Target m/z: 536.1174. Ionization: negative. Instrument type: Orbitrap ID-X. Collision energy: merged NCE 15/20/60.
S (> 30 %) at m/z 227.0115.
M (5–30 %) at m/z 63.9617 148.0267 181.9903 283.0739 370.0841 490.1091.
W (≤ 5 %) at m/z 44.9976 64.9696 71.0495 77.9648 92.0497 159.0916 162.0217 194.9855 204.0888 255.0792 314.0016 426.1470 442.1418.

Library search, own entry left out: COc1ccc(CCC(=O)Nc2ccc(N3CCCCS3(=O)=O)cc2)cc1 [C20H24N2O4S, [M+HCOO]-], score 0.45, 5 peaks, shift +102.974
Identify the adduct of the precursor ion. [M+HCOO]-
Monoisotopic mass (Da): 491.1185
Determine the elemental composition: C22H25N3O6S2
Compute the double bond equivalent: 12
Structural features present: lactam, methoxy, sulfonamide, benzene ring, indole
Structural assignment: COc1ccc(N2C(=O)C(C)(C)CS2(=O)=O)cc1S(=O)(=O)NCCc1c[nH]c2ccccc12
